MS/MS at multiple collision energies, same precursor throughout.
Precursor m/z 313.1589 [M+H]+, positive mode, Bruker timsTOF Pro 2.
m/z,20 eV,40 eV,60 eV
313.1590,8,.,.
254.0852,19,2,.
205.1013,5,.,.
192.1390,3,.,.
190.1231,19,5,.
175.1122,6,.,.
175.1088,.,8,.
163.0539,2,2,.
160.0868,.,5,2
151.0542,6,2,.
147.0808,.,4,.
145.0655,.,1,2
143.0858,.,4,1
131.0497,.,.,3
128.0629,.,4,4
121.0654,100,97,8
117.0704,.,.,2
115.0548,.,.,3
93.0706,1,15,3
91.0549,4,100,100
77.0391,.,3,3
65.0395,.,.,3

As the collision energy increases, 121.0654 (C8H9O+) gives way to 91.0549 (C7H7+) as the dominant ion.
formula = C15H24N2O3S
smiles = COc1ccccc1CC1CCCN1S(=O)(=O)NC(C)C
name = 2-[(2-methoxyphenyl)methyl]-N-(propan-2-yl)pyrrolidine-1-sulfonamide
